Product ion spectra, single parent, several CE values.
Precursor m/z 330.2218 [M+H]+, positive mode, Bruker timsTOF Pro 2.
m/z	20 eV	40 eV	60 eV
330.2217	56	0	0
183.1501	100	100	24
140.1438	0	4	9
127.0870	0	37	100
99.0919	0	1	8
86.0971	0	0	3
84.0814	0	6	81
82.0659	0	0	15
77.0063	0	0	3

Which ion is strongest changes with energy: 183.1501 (C10H19N2O+) at the low end, 127.0870 (C6H11N2O+) at the high end.
{"formula": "C16H31N3O2S", "smiles": "CC(C)CN1CCCC1CNC(=O)N1CCS(=O)CC(C)C1"}
